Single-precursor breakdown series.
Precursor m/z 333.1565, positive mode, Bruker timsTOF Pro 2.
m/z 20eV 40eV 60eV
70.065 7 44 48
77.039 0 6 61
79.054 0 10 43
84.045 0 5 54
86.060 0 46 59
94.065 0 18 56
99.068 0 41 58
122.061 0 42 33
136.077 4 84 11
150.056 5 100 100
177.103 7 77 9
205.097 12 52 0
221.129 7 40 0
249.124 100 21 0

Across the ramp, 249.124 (C13H17N2O3+) is the base peak at the low end and 150.056 (C8H8NO2+) at the high end.
ADDUCT: [M+H]+
FRAGMENTS: 249.124 C13H17N2O3+; 221.129 C12H17N2O2+; 205.097 C11H13N2O2+; 177.103 C10H13N2O+; 150.056 C8H8NO2+; 122.061 C7H8NO+; 94.065 C6H8N+; 86.060 C4H8NO+
FORMULA: C16H20N4O4
SMILES: c1(C2C(C)OCCN2C(=O)c2noc3c2CCCC3)nc(C)no1
